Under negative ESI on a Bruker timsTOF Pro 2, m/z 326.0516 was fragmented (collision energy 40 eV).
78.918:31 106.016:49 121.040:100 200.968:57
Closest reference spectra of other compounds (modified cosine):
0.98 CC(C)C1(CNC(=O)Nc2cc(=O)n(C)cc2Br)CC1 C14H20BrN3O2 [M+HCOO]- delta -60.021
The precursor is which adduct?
[M-H]-
Neutral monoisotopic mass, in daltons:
327.0582
Which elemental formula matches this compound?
C13H18BrN3O2
Fragmentation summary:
200.968 C6H6BrN2O-; 121.040 C6H5N2O-; 78.918 Br-
Substructure-indicative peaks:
78.918 = bromide
Q: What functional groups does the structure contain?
urea, pyridine, aryl bromide
Canonical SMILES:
CC(NC(=O)Nc1cc(=O)n(C)cc1Br)C1CCC1
